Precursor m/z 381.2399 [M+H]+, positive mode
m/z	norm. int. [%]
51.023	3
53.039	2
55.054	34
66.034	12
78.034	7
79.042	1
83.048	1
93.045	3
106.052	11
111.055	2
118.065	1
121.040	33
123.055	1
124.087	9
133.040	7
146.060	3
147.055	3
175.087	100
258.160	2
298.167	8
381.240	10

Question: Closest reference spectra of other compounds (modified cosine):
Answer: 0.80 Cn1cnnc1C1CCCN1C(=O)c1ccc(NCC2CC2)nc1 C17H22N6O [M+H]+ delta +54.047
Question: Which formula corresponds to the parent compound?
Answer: C21H28N6O
Question: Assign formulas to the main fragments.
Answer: 175.087 C10H11N2O+, 121.040 C6H5N2O+, 106.052 C6H6N2+, 66.034 C4H4N+, 55.054 C4H7+
Question: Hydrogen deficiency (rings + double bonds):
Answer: 11
Question: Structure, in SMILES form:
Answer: c1nc(NCC2CC2)ccc1C(=O)N1CCCCC1c1nnc2n1CCCC2
Question: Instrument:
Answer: Orbitrap ID-X, MSn scans merged into one pseudo-MS2
Question: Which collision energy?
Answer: NCE 20/30/40/60 merged
